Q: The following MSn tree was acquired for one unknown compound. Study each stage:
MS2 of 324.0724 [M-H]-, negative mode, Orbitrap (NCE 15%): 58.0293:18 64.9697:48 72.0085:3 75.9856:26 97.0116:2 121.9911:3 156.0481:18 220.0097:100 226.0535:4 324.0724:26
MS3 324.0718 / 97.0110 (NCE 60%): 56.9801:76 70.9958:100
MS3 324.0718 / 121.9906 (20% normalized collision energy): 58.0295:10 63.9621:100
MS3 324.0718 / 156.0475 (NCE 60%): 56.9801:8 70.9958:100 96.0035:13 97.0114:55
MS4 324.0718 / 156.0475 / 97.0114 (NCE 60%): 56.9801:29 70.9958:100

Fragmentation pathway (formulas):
C15H18NO3S2-, minus C10H13NO3S gives C5H5S-
Which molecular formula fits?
C15H19NO3S2
Molecular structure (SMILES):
Cc1ccsc1C(O)CNS(=O)(=O)CCc1ccccc1
